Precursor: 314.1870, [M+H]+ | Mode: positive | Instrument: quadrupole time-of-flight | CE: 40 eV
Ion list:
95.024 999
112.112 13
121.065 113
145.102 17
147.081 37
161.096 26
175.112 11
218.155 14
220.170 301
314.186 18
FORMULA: C18H23N3O2
SMILES: COc1ccc(CCC2CCN(C(=O)c3cc[nH]n3)CC2)cc1
